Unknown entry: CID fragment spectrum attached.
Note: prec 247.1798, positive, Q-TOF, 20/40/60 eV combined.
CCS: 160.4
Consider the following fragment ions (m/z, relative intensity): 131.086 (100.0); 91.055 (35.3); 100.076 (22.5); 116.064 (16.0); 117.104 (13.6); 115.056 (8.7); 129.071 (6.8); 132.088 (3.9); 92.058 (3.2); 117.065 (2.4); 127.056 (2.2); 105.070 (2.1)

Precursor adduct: [M+H]+. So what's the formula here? C15H22N2O. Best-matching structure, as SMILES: Cc1ccc2c(c1)C(NCC(C)(C)C(N)=O)CC2.
